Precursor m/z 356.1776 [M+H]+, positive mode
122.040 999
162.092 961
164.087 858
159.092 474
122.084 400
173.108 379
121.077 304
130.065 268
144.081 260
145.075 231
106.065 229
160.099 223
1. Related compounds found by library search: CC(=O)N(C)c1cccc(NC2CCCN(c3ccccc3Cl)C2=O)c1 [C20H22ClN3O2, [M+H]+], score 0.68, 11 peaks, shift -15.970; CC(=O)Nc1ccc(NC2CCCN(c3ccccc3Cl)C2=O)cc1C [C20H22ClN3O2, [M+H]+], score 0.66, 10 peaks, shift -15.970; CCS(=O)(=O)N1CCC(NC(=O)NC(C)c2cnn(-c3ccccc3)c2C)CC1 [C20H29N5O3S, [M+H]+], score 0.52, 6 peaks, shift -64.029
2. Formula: C20H22FN3O2
3. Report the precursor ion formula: C20H23FN3O2+
4. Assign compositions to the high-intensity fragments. 164.087 C10H11FN+, 162.092 C10H12NO+, 159.092 C10H11N2+, 122.084 C7H10N2+, 122.040 C7H5FN+
5. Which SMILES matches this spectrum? CC(=O)N(C)c1cccc(NC2CCCN(c3ccccc3F)C2=O)c1
6. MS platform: Bruker timsTOF Pro 2
7. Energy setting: 60 eV
8. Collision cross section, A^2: 180.8
